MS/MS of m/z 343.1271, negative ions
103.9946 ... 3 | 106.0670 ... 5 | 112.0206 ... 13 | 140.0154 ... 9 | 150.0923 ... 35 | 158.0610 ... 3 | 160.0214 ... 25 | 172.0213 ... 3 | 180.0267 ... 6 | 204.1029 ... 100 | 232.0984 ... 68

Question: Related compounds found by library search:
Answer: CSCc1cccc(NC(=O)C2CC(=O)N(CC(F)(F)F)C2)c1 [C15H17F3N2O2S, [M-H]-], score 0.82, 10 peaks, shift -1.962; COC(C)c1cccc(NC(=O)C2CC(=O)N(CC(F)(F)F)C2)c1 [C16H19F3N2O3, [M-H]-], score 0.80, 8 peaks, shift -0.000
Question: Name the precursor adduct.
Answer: [M-H]-
Question: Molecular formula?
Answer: C16H19F3N2O3
Question: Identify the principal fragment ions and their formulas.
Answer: 232.0984 C13H14NO3-; 204.1029 C12H14NO2-; 150.0923 C9H12NO-
Question: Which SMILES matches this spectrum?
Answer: CCOCc1cccc(NC(=O)C2CC(=O)N(CC(F)(F)F)C2)c1
Question: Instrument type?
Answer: Bruker timsTOF Pro 2
Question: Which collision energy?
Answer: 40 eV
Question: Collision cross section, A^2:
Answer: 184.4
